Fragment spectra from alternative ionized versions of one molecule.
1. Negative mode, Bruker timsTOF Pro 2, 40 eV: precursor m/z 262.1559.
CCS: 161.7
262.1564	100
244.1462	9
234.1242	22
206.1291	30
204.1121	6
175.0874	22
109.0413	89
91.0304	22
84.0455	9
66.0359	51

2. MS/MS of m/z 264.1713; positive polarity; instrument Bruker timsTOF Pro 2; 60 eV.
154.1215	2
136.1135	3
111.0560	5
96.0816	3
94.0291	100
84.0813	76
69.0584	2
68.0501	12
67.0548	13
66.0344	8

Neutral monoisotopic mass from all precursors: 263.1632 from 262.1559 as [M-H]-, 263.1640 from 264.1713 as [M+H]+.
Assigned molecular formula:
C14H21N3O2
Fragment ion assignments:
from the [M-H]- precursor, 234.1242 C12H16N3O2-; 206.1291 C11H16N3O-; 175.0874 C10H11N2O-; 109.0413 C5H5N2O-; 66.0359 C4H4N-
Please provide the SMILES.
O=C(NC1CCCC1N1CCC(O)C1)c1ccc[nH]1
Name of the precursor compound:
N-[(1R,2S)-2-(3-hydroxypyrrolidin-1-yl)cyclopentyl]-1H-pyrrole-2-carboxamide
